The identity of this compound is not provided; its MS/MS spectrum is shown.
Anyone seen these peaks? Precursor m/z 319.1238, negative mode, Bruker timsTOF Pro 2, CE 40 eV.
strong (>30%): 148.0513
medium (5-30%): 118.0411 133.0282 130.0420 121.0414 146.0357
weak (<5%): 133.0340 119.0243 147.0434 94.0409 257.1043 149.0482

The [M-H]- assignment implies a neutral mass of 319.1238 + 1.0073 = 320.1311 Da.
47 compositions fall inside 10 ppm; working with C15H20N4O2S (+1.2 ppm; RDBE 8).
Product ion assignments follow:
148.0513 C7H6N3O-, loss of C8H13NOS
146.0357 C7H4N3O-, loss of C8H15NOS
130.0420 C7H4N3-, loss of C8H15NO2S
119.0243 C6H3N2O-, loss of C9H16N2OS
118.0411 C6H4N3-, loss of C9H15NO2S
For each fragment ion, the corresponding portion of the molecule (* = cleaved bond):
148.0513 *c1cc(=O)[nH]c2ncn(C)c12
146.0357 *c1cc(=O)[nH]c2ncn(C)c12
In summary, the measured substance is CCSC1CCCC1NC(=O)c1cc(=O)[nH]c2ncn(C)c12, of composition C15H20N4O2S.
